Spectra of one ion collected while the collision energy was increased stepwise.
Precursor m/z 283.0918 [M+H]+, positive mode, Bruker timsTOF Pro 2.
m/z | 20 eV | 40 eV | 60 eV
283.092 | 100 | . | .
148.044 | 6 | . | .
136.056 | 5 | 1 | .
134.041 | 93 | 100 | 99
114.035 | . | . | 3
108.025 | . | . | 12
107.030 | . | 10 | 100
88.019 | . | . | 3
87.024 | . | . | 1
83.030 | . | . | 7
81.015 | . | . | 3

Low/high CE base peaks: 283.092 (C13H16FN2O2S+) / 107.030 (C7H4F+).
MS2 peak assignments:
134.041 C8H5FN+; 107.030 C7H4F+
Composition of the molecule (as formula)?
C13H15FN2O2S
In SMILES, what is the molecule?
N#Cc1cc(F)ccc1CN1CCCS(=O)(=O)CC1
Compound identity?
2-[(1,1-dioxo-1lambda6,4-thiazepan-4-yl)methyl]-5-fluorobenzonitrile
